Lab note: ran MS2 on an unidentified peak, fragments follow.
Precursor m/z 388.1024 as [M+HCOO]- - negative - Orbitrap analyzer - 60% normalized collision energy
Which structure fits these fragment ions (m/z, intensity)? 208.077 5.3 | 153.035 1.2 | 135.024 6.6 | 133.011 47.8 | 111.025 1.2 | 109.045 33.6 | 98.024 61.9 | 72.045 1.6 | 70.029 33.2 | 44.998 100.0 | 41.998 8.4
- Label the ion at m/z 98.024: C4H4NO2-
- Substructure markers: 41.998 = cyanate
- Predicted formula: C19H18FNO2S
- What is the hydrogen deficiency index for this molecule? 11
- What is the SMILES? CC(O)(CNC(=O)Cc1ccc(F)cc1)c1cc2ccccc2s1
